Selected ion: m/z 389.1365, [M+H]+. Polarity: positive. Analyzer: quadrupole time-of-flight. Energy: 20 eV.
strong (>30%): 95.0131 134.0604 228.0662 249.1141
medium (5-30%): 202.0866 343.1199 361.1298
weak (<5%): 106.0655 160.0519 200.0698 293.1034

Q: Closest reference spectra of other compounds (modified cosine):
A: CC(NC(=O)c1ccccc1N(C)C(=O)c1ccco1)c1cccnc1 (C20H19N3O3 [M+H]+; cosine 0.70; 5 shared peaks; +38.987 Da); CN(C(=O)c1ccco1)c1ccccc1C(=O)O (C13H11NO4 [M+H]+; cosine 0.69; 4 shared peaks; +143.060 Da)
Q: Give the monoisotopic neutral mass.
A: 388.1284
Q: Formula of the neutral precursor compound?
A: C20H16N6O3
Q: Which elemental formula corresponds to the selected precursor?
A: C20H17N6O3+
Q: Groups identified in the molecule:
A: amide; benzene ring; furan
Q: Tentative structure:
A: c1(C)ccc(C(=O)Nc2cccc(-n3cnnn3)c2)cc1NC(=O)c1ccco1
